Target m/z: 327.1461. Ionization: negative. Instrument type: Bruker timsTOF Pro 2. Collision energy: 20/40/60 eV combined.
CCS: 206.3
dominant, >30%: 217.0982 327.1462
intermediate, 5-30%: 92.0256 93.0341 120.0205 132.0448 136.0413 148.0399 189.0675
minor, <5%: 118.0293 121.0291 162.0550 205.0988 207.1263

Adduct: [M-H]-
Formula: C17H20N4O3
Smiles: O=C(c1ccc(O)cc1)N1CCN(Cc2nc(C3CC3)no2)CC1
Name: 4-{4-[(3-cyclopropyl-1,2,4-oxadiazol-5-yl)methyl]piperazine-1-carbonyl}phenol
